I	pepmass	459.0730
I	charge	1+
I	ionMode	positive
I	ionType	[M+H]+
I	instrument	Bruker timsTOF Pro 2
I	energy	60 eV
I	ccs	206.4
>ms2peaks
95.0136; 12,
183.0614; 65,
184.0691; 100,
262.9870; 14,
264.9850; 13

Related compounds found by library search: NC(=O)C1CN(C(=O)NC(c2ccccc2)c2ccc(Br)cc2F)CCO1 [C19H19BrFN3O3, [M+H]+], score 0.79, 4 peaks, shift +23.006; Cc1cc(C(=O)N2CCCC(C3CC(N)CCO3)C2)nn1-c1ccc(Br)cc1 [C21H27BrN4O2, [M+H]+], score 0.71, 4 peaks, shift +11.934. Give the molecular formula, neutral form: C22H20BrFN2O3. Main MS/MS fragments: 262.9870 C13H9BrF+; 184.0691 C13H9F+; 183.0614 C13H8F+. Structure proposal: O=C(CCCNC(=O)c1ccco1)NC(c1ccccc1)c1ccc(Br)cc1F.
